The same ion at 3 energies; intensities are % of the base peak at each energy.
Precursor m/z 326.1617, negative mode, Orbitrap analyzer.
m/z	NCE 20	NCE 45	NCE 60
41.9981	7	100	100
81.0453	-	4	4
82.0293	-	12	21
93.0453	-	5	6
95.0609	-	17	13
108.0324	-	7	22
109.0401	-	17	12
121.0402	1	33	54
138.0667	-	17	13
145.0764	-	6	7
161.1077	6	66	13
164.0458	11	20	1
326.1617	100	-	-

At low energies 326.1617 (C17H20N5O2-) dominates the spectrum; 41.9981 (CNO-) does so at high energies.
- What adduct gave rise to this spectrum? [M-H]-
- Assign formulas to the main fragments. 164.0458 C7H6N3O2-; 161.1077 C10H13N2-; 138.0667 C6H8N3O-; 121.0402 C6H5N2O-; 109.0401 C5H5N2O-; 95.0609 C5H7N2-; 82.0293 C4H4NO-; 41.9981 CNO-
- So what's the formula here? C17H21N5O2
- Top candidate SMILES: C(=O)(NCCc1cnc(=O)[nH]c1)C1C2CCC1(c1ccnn1C)C2
